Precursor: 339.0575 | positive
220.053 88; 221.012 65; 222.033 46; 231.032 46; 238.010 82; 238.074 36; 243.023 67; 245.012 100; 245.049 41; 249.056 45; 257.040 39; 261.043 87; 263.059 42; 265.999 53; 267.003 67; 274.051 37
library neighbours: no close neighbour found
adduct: [M+H]+
formula: C15H15ClN2O3S
smiles: COCc1ncc(C(=O)N2CC(C)Oc3c(Cl)cccc32)s1
instrument: Bruker timsTOF Pro 2
collision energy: 40 eV
ccs: 177.6
